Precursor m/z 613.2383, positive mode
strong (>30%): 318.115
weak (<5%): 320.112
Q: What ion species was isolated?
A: [2M+Na]+
Q: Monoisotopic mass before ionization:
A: 295.1242
Q: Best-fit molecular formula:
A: C15H21NO3S
Q: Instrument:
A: Bruker timsTOF Pro 2
Q: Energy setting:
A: 60 eV
Q: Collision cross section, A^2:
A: 236.8
